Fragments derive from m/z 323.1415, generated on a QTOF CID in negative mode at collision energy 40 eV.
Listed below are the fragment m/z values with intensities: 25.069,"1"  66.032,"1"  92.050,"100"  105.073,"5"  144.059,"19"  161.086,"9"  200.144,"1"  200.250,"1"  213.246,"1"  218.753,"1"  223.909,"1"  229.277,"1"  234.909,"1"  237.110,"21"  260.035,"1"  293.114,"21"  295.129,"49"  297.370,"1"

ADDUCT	[M-H]-
FORMULA	C19H20N2O3
SMILES	Cc1cccc(CN(Cc2ccccn2)C(=O)C2CC2C(=O)O)c1
NAME	rac-(1R,2R)-2-{[(3-methylphenyl)methyl][(pyridin-2-yl)methyl]carbamoyl}cyclopropane-1-carboxylic acid
